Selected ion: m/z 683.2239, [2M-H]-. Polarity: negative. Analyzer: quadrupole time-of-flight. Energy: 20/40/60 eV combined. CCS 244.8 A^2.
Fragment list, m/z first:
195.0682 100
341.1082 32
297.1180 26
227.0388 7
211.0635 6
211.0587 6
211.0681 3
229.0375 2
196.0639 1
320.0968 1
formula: C17H18N4O2S
fragments: 297.1180 C16H17N4S-; 195.0682 C11H7N4-
rdbe: 11
smiles: CCCCC(Sc1ccc2nnc(-c3ccccc3)n2n1)C(=O)O
